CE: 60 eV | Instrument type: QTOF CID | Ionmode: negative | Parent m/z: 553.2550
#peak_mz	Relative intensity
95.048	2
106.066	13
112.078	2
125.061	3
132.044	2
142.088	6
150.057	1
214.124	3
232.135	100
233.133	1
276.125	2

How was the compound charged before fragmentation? [2M-H]-. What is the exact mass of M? 277.1314. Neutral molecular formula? C15H19NO4. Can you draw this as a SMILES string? Cc1ccc(C(=O)O)cc1NC(=O)CC1CCOCC1.
